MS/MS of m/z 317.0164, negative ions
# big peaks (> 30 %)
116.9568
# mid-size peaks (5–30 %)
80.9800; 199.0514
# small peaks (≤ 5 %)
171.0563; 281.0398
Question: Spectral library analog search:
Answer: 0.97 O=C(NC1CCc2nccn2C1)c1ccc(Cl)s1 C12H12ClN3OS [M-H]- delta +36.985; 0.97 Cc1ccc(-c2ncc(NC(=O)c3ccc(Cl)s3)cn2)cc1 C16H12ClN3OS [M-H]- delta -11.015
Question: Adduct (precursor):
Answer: [M-H]-
Question: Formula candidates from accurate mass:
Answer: C9H6F3N6O2P (-1.6 ppm), C15H11ClN2O2S (+2.2 ppm), C11HF3N8O (+3.6 ppm), C7H6F4N4O6 (+4.2 ppm), C13H7FN4O3S (+4.4 ppm); 49 CHNOPSFCl formulas within 5 ppm
Question: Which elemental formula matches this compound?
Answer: C15H11ClN2O2S
Question: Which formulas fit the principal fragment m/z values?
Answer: 199.0514 C11H7N2O2-; 116.9568 C4H2ClS-; 80.9800 C4HS-
Question: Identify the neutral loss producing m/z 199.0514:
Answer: C4H3ClS
Question: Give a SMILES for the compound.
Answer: O=C(NCc1cncc(-c2ccoc2)c1)c1ccc(Cl)s1
Question: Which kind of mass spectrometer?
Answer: Orbitrap ID-X
Question: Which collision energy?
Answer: 30% (normalized)
